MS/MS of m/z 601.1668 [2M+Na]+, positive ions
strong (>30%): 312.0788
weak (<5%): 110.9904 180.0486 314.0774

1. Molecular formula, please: C14H15N3O2S
2. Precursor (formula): C28H30N6NaO4S2+
3. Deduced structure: O=C(c1ccsc1)N1CCCC1c1noc(C2CC2)n1
4. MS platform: Bruker timsTOF Pro 2
5. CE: 40 eV
6. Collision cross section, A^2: 237.8
